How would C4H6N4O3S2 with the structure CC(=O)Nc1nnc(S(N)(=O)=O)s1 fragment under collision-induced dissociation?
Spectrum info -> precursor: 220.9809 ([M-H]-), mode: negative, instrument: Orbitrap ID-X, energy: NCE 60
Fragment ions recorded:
LARGE, 30-100%: 57.9752 61.9701 83.0245
MEDIUM, 5-30%: 41.0141 63.9619 79.9806
